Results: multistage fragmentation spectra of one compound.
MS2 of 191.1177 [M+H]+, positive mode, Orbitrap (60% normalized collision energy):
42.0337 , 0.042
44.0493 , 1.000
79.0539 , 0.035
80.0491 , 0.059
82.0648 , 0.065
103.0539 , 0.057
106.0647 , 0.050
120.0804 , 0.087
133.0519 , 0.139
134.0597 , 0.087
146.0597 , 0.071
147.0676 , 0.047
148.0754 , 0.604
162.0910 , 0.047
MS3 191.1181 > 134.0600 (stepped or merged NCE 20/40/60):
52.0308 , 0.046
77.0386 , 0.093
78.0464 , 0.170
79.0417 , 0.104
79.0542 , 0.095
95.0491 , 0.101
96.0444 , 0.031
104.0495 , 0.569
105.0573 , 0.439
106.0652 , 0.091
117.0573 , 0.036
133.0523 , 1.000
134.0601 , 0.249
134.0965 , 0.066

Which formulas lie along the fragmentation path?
C11H15N2O+ -(C3H7N)-> C8H8NO+
Give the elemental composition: C11H14N2O
Name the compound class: Lupin alkaloids / Cytisine and derivatives
What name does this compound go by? Cytisine
Resolved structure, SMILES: C1C2CNCC1c1cccc(=O)n1C2
